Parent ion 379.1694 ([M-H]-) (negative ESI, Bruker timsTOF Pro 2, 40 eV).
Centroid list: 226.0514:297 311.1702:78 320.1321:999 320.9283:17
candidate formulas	C19H28N2O4S (-0.8 ppm), C12H28N8O2S2 (-2.6 ppm), C18H31F2O2PS (+4.3 ppm), C20H24N6S (-4.3 ppm); 81 CHNOPSFCl formulas within 10 ppm
formula	C19H28N2O4S
groups	amide, sulfonamide, benzene ring
smiles	C1CCC(C(CC(N)=O)NS(=O)(=O)c2cccc3c2OC(C)(C)C3)CC1
name	3-cyclohexyl-3-(2,2-dimethyl-2,3-dihydro-1-benzofuran-7-sulfonamido)propanamide
